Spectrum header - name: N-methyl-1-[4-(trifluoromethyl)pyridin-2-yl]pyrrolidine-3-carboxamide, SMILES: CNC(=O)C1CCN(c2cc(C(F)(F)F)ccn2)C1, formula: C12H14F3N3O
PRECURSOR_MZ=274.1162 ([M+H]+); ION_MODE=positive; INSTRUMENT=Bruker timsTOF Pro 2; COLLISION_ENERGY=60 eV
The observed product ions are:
225.0637 = 60
213.0642 = 53
200.0561 = 119
199.0489 = 202
198.0533 = 171
187.0484 = 44
175.0485 = 239
163.0487 = 58
156.0689 = 53
148.0376 = 63
146.0219 = 999
126.0155 = 330
